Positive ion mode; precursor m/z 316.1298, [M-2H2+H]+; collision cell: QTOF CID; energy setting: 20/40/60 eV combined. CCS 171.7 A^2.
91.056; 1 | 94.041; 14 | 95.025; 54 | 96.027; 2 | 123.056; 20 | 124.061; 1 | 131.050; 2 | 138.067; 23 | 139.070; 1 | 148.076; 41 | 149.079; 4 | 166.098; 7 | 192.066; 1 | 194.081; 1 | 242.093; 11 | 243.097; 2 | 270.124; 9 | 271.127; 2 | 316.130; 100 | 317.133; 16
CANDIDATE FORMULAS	C16H21N3O4 (+1.9 ppm), C14H26NO5P (-3.2 ppm), C12H25F3NO3P (+4.4 ppm), C10H23F2N3O6 (-5.2 ppm), C15H24F2NO2P (+8.0 ppm); 30 CHNOPSFCl formulas within 10 ppm
FORMULA	C16H21N3O4
SMILES	COc1cc(C#N)ccc1OCCCC(=O)NC(C)(C)C(N)=O
NAME	N-(1-carbamoyl-1-methylethyl)-4-(4-cyano-2-methoxyphenoxy)butanamide
